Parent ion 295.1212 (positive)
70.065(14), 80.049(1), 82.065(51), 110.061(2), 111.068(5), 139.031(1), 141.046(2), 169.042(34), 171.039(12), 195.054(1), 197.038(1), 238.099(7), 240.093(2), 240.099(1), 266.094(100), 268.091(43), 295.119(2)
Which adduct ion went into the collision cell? [M+H]+. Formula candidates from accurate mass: C8H18F4N4OS (+0.6 ppm), C15H19ClN2O2 (+1.4 ppm), C16H22OS2 (+9.2 ppm), C18H15FN2O (-9.9 ppm); 34 CHNOPSFCl formulas within 10 ppm. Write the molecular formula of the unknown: C15H19ClN2O2. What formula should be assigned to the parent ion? C15H20ClN2O2+. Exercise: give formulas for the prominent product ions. 266.094 C14H17ClNO2+; 169.042 C9H10ClO+; 82.065 C5H8N+. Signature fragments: 70.065 = pyrrolinium (proline/pyrrolidine immonium). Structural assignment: Cc1cc(OCC(=O)NC2C3CNCC32)cc(C)c1Cl. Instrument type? Bruker timsTOF Pro 2. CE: 20 eV. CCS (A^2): 188.4.
